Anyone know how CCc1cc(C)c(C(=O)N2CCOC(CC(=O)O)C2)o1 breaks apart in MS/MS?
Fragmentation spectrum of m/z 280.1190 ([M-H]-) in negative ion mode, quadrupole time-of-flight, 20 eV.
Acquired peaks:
[109.0667,31] C7H9O-; [153.0560,100]; [196.0977,11] C10H14NO3-; [280.1202,28] C14H18NO5-
CCS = 168.2
